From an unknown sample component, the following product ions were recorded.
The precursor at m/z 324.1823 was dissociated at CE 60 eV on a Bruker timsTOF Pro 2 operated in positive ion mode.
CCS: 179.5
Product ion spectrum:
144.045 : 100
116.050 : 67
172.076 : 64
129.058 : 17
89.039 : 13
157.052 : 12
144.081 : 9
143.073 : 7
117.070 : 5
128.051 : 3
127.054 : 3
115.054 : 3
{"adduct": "[M+H]+", "formula": "C18H21N5O", "smiles": "CCn1cc(C(=O)N2CCCC2Cn2cncn2)c2ccccc21"}
